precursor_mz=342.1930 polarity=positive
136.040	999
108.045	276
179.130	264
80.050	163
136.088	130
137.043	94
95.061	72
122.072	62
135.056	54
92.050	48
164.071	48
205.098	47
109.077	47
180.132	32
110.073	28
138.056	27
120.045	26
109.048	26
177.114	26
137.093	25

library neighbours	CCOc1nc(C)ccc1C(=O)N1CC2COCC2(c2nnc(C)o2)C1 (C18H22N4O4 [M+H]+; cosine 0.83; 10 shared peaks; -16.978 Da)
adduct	[M+H]+
formula	C18H23N5O2
fragments	179.130 C9H15N4+, 136.088 C7H10N3+, 136.040 C7H6NO2+, 108.045 C6H6NO+, 80.050 C5H6N+
groups	amide; pyridine; piperazine; pyrimidine
name	4-[4-(2-ethoxy-6-methylpyridine-3-carbonyl)piperazin-1-yl]-2-methylpyrimidine
smiles	Cc1nccc(N2CCN(C(=O)c3ccc(C)nc3OCC)CC2)n1
instrument	Bruker timsTOF Pro 2
collision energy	60 eV
ccs	190.4
